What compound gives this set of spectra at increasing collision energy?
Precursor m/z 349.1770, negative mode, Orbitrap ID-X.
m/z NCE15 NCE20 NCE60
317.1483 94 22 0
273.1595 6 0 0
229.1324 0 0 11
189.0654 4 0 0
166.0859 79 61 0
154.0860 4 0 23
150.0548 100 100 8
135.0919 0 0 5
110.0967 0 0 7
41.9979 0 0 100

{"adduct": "[M-H]-", "fragments": "154.0860 C8H12NO2-, 41.9979 CNO-", "formula": "C18H26N2O5", "smiles": "COC(=O)C(CC(C)C)NC(=O)CCNC(=O)c1ccc(OC)cc1"}
